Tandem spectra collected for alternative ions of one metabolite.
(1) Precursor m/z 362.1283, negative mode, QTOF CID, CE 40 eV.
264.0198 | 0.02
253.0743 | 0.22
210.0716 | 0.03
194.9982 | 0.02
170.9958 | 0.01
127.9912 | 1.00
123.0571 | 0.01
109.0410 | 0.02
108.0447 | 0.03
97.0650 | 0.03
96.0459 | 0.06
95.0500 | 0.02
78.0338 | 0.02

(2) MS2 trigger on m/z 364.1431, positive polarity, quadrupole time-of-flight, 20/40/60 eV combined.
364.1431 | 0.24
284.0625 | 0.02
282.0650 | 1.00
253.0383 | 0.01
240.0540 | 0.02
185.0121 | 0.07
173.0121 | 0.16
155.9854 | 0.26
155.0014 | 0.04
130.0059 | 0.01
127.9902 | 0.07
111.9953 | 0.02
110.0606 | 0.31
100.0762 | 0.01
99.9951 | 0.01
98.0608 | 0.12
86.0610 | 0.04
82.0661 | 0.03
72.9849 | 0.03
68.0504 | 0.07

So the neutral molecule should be 363.1356 from 362.1283 as [M-H]-; 363.1358 from 364.1431 as [M+H]+.
FORMULA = C18H22ClN3O3
FRAGMENTS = from the [M-H]- precursor, 253.0743 C12H14ClN2O2-, 127.9912 C5H3ClNO-, 108.0447 C6H6NO-, 96.0459 C5H6NO-
SMILES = Cc1noc(C)c1CNC(=O)c1cnc(OC2CCCCC2)c(Cl)c1
